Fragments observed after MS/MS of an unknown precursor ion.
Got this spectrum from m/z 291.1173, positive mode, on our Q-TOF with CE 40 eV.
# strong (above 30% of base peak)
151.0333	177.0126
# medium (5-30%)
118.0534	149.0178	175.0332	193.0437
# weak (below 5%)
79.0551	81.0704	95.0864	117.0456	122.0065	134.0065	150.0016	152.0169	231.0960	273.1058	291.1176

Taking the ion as [M+H]+, the neutral mass is 291.1173 - 1.0073 = 290.1100 Da.
Even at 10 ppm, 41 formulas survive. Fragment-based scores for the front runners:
C15H18N2O2S +3.9 ppm, 100%
C14H20ClFO3 +5.3 ppm, 93%
C13H20FO4P +5.9 ppm, 93%
With C15H18N2O2S, the peak at m/z 134.0065 becomes C7H4NS+; with C14H20ClFO3 it stays unassigned.
Formula C15H18N2O2S matches the most product ion signal (+3.9 ppm, 8 rings plus double bonds).
MS2 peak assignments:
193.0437 C9H9N2OS+, loss of C6H10O
177.0126 C8H5N2OS+, loss of C7H14O
175.0332 C9H7N2S+, loss of C6H12O2
151.0333 C7H7N2S+, loss of C8H12O2
149.0178 C7H5N2S+, loss of C8H14O2
Likely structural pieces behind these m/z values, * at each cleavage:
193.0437 *CC(=O)Nc1ccc2sncc2c1
177.0126 *C(=O)Nc1ccc2sncc2c1
151.0333 *Nc1ccc2sncc2c1
149.0178 *Nc1ccc2sncc2c1
Final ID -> O=C(CC1(O)CCCCC1)Nc1ccc2sncc2c1 | C15H18N2O2S
